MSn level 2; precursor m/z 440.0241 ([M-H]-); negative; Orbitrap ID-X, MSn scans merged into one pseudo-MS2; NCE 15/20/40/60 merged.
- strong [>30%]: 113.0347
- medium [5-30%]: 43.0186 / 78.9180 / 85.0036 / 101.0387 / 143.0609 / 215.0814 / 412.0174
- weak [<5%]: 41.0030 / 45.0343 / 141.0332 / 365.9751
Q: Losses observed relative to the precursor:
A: N2 (nitrogen) to 412.0174
Q: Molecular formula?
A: C20H16BrN3O4
Q: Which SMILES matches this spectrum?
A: CCOC(=O)C1=NNC2(c3ccccc3)C(=O)N(c3cccc(Br)c3)C(=O)C12
